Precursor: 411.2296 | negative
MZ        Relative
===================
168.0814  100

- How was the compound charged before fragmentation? [M+HCOO]-
- What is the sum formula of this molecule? C23H30N2O2
- Can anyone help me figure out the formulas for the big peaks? 168.0814 C12H10N-
- What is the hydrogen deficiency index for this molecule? 10
- Connectivity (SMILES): Cc1nc(-c2ccccc2)ccc1C(=O)NCC1CCCOC1C(C)(C)C
- MS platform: Bruker timsTOF Pro 2
- Which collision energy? 60 eV
- Collision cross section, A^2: 212.4
